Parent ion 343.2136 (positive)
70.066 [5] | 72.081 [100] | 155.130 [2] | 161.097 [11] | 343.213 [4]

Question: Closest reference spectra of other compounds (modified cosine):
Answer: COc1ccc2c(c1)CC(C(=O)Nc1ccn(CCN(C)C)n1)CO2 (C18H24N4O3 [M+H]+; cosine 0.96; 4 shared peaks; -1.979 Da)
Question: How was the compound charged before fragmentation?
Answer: [M+H]+
Question: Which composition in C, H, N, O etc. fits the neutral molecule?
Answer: C19H26N4O2
Question: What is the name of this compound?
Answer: N-{1-[2-(dimethylamino)ethyl]-1H-pyrazol-3-yl}-2,2-dimethyl-3,4-dihydro-2H-1-benzopyran-4-carboxamide
Question: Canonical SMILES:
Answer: CN(C)CCn1ccc(NC(=O)C2CC(C)(C)Oc3ccccc32)n1
Question: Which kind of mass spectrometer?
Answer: Bruker timsTOF Pro 2
Question: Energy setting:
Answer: 40 eV
Question: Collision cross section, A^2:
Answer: 186.8
